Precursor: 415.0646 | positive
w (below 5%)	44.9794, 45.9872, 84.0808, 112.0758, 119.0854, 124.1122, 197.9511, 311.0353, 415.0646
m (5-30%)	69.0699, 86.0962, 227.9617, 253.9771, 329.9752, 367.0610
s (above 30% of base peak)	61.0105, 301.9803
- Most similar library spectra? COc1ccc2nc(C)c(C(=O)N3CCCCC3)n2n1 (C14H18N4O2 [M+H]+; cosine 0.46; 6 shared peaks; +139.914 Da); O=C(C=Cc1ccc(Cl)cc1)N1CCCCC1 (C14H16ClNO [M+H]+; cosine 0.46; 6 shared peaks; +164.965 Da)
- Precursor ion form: [M+H]+
- Which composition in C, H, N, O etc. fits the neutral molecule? C18H20Cl2N2O3S
- In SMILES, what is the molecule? c1(Cl)cc2c(cc1Cl)C(=O)N(C(CCSC)C(=O)N1CCCCC1)C2=O
- What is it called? 5,6-dichloro-2-[3-(methylsulfanyl)-1-(1-piperidinylcarbonyl)propyl]-1H-isoindole-1,3(2H)-dione
- Instrument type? Orbitrap ID-X
- Energy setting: stepped or merged NCE 20/30/60
